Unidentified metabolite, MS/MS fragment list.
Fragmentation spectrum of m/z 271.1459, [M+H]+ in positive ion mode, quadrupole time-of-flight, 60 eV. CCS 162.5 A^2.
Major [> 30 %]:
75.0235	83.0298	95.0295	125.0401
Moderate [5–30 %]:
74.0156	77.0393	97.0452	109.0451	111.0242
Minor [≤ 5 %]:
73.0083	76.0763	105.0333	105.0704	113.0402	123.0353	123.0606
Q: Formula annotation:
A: C13H19FN2O3
Q: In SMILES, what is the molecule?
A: CC(O)CNC(=O)NC(C)COc1ccc(F)cc1
